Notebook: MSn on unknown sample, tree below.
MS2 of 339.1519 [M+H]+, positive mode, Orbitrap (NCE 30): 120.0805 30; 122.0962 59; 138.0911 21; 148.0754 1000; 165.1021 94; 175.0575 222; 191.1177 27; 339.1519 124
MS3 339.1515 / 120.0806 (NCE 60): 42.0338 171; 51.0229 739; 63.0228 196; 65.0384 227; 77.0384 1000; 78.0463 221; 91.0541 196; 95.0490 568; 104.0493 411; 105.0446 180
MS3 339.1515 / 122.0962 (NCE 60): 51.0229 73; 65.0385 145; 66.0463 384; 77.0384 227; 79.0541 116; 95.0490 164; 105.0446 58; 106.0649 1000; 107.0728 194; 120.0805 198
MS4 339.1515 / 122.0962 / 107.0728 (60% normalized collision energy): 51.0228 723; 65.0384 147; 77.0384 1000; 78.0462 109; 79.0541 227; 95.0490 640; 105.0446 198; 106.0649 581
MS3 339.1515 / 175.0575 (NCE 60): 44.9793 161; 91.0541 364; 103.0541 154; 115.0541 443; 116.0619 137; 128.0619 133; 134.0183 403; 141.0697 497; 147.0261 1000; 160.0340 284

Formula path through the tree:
C20H23N2OS+, minus C12H13NOS gives C8H10N+
C20H23N2OS+, minus C12H11NOS gives C8H12N+, minus CH3 gives C7H9N+
C20H23N2OS+, minus C9H12N2O gives C11H11S+
What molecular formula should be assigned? C20H22N2OS
In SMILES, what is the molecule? CC(Cc1csc2ccccc12)NC(=O)c1cccc(N(C)C)c1
